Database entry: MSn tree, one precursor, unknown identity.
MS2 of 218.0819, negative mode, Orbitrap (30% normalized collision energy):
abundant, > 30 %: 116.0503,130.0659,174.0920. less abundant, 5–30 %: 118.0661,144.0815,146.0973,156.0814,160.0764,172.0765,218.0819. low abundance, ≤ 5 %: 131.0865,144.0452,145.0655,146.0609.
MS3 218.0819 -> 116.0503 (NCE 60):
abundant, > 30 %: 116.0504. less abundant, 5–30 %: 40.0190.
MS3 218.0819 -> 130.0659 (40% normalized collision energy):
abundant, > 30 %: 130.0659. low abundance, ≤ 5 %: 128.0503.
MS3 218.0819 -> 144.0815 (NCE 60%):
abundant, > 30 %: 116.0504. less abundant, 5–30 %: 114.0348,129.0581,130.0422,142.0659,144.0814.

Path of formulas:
C12H12NO3- -(C4H6O3)-> C8H6N-
C12H12NO3- -(C3H4O3)-> C9H8N-
C12H12NO3- -(C2H2O3)-> C10H10N-
1. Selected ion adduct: [M-H]-
2. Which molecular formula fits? C12H13NO3
3. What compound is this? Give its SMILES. c12ccccc1CCCC(=O)N2CC(=O)O
